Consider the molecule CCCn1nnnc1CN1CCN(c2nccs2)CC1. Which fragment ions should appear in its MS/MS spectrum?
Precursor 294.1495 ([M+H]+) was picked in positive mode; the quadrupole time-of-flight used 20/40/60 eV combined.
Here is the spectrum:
80.050:7[C5H6N+] 82.065:21[C5H8N+] 100.022:6 101.017:9[C3H5N2S+] 111.001:3[C4H3N2S+] 125.017:3[C5H5N2S+] 127.033:41[C5H7N2S+] 139.033:4[C6H7N2S+] 153.048:13[C7H9N2S+] 182.075:100[C8H12N3S+] 184.071:6 294.150:7[C12H20N7S+]
CCS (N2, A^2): 164.5
